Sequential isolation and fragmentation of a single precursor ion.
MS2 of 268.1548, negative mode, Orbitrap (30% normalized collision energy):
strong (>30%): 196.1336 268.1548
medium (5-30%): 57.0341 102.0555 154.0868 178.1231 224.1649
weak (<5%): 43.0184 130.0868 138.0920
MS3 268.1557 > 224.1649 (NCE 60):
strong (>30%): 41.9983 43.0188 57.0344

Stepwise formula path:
C14H22NO4- -(CO2)-> C13H22NO2-
Which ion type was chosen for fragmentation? [M-H]-. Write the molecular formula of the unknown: C14H23NO4. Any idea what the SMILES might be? CCOC(CC)C(=O)N1CCC2(CC1)CC2C(=O)O.
